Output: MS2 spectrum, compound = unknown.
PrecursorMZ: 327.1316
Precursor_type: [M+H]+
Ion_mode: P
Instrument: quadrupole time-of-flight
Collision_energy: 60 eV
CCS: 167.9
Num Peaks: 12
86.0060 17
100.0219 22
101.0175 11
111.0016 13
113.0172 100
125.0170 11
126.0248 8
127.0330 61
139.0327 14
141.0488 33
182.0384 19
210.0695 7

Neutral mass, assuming [M+H]+: 327.1316 - 1.0073 = 326.1243 Da.
There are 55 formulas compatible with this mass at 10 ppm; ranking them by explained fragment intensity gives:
C9H17F3N8S -1.8 ppm, 100%
C14H22N4OS2 +2.5 ppm, 100%
C12H24FN2O3PS +4.3 ppm, 100%
C16H23ClN2OS +7.2 ppm, 94%
Fragment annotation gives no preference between C14H22N4OS2 and C9H17F3N8S; C14H22N4OS2 is the formula (+2.5 ppm, RDBE 6).
Main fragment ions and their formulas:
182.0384 C7H8N3OS+, loss of C7H15NS
141.0488 C6H9N2S+, loss of C8H14N2OS
139.0327 C6H7N2S+, loss of C8H16N2OS
127.0330 C5H7N2S+, loss of C9H16N2OS
113.0172 C4H5N2S+, loss of C10H18N2OS
111.0016 C4H3N2S+, loss of C10H20N2OS
101.0175 C3H5N2S+, loss of C11H18N2OS
100.0219 C4H6NS+, loss of C10H17N3OS
86.0060 C3H4NS+, loss of C11H19N3OS
Spectrum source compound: n1ccsc1N1CCCN(C(=O)NCC2CCSC2)CC1, C14H22N4OS2.
